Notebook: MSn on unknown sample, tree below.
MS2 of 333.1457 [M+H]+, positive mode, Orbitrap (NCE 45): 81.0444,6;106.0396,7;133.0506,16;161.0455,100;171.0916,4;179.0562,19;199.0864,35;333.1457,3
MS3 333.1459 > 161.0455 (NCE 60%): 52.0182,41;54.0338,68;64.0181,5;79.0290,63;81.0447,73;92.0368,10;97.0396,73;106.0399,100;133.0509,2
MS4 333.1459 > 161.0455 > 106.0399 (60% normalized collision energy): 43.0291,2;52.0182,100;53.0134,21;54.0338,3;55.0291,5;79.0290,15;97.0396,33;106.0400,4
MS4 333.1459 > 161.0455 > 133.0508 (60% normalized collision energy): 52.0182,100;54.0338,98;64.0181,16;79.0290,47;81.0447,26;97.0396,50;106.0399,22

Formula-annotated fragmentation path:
C18H17N6O+ -(C11H12N2)-> C7H5N4O+ -(C2HNO)-> C5H4N3+
C18H17N6O+ -(C11H12N2)-> C7H5N4O+ -(CO)-> C6H5N4+
{"formula": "C18H16N6O", "smiles": "Cc1cc(C)n(-c2ccc(C(=O)Nc3cn4cccnc4n3)cc2)n1"}
